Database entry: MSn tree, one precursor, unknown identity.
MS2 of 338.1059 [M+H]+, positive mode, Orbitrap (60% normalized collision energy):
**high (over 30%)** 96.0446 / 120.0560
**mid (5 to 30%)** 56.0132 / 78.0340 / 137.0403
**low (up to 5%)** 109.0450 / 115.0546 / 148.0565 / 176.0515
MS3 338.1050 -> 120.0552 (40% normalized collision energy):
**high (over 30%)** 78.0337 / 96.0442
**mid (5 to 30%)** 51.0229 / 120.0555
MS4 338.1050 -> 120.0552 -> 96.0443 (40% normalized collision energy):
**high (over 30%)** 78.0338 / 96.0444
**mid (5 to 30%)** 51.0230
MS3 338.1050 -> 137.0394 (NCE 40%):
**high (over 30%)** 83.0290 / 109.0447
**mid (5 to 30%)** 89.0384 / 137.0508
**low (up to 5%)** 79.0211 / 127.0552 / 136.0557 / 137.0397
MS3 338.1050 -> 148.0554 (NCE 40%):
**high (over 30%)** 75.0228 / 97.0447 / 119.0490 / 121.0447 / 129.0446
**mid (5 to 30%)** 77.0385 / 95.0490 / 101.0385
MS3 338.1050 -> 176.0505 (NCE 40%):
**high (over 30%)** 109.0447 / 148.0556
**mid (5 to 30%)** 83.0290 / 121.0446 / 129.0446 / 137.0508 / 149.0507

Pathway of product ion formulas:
C17H13FN5O2+ -(C11H7FN2O2)-> C6H6N3+
C17H13FN5O2+ -(C7H6N4O)-> C10H7FNO+
1. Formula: C17H12FN5O2
2. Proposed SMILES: Cc1ccc(-c2nnc(Cc3nc(-c4ccccn4)no3)o2)cc1F
